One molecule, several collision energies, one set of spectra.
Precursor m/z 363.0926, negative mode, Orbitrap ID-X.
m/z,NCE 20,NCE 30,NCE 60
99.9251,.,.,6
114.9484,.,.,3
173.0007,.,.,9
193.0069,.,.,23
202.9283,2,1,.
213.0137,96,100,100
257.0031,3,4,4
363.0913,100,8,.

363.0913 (C16H13F6N2O-) is most intense at low collision energy but is overtaken by 213.0137 (C8H3F6-) at high collision energy.
{"adduct": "[M-H]-", "formula": "C16H14F6N2O", "smiles": "O=C(NCCCn1cccc1)c1cc(C(F)(F)F)cc(C(F)(F)F)c1"}
